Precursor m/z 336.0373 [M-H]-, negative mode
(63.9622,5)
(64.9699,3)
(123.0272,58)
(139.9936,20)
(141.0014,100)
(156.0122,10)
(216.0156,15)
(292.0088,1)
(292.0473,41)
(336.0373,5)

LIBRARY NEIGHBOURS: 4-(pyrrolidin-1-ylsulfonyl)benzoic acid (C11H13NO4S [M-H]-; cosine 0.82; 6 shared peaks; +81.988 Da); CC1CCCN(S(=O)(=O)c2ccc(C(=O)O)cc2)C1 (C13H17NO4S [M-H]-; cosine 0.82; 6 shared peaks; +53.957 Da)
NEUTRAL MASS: 337.0442
CANDIDATE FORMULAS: C9H14F3NO7S (+0.8 ppm), C15H15NO4S2 (+1.0 ppm), C8H12F4N3O5P (-1.5 ppm), C8H10ClF2N9S (+2.8 ppm); 49 CHNOPSFCl formulas within 5 ppm
FORMULA: C15H15NO4S2
FRAGMENTS: 292.0473 C14H14NO2S2-, 141.0014 C6H5O2S-, 123.0272 C7H7S-
SMILES: O=C(O)c1ccc(S(=O)(=O)N2CCCC2c2ccsc2)cc1
INSTRUMENT: Orbitrap ID-X
COLLISION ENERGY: NCE 30%
